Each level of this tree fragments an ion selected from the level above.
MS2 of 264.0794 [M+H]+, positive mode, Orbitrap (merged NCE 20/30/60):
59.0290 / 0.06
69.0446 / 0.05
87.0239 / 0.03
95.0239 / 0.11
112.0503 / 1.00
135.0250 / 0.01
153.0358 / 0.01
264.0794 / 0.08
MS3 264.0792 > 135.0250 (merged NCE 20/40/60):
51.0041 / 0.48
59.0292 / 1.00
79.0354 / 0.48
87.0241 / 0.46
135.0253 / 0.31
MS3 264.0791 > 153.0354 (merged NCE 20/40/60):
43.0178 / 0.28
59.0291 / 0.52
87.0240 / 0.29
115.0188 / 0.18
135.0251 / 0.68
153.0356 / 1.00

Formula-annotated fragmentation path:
C9H12F2N3O4+ -(C4H7N3O2)-> C5H5F2O2+
C9H12F2N3O4+ -(C4H5N3O)-> C5H7F2O3+
Identify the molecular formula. C9H11F2N3O4. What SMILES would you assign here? Nc1ccn(C2OC(CO)C(O)C2(F)F)c(=O)n1. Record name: gemcitabine. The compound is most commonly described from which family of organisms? Trichocomaceae.
